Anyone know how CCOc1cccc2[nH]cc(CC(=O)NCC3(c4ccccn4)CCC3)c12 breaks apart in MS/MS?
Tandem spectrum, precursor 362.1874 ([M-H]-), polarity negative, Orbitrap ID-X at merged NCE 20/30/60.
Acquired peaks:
S (over 30%) | 145.0526 [C9H7NO-], 333.1481 [C20H19N3O2-], 362.1869 [C22H24N3O2-]
M (5 to 30%) | 144.0449 [C9H6NO-]
W (up to 5%) | 152.0825, 211.0649
